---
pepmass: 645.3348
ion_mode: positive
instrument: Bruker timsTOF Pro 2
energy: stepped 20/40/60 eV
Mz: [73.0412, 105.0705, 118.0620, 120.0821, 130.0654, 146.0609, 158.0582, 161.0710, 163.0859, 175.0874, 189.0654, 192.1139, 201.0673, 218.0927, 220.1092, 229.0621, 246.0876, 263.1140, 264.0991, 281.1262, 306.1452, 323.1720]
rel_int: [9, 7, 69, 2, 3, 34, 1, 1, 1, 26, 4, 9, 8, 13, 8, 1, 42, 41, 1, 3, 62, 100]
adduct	[2M+H]+
formula	C15H22N4O4
fragments	323.1720 C15H23N4O4+; 306.1452 C15H20N3O4+; 263.1140 C12H15N4O3+; 246.0876 C12H12N3O3+; 118.0620 C3H8N3O2+
groups	amide; urea; benzene ring
smiles	CC(C)OCc1cccc(CNC(=O)NC(C(N)=O)C(N)=O)c1
